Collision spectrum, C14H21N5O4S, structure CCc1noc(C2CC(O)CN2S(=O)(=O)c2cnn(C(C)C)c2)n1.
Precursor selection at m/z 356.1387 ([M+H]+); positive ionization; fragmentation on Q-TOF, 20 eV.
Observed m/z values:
173.0388=14.1
258.0911=100.0
260.0883=5.2
356.1386=6.9
CCS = 180.7
